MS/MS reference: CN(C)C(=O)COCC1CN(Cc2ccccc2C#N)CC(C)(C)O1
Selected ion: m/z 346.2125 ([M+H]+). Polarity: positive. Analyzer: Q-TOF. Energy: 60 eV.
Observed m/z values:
84.082   11 <C5H10N+>
86.061   6 <C4H8NO+>
87.068   4 <C4H9NO+>
89.039   17 <C7H5+>
104.071   9 <C4H10NO2+>
116.050   100 <C8H6N+>
171.092   6 <C11H11N2+>
173.108   5 <C11H13N2+>
CCS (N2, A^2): 180.8
